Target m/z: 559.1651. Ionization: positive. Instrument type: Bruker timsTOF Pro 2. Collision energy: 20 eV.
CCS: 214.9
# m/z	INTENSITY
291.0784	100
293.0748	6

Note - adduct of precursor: [2M+Na]+. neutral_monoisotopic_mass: 268.0882. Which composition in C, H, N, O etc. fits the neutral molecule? C12H16N2O3S. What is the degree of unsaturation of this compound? 6.
